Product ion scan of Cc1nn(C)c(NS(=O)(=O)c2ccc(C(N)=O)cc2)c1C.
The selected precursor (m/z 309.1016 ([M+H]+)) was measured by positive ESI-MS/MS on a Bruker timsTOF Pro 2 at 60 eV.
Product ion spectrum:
124.088/100
83.061/17
97.077/11
107.061/10
80.050/4
95.061/2
Ion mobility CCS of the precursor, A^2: 171.1
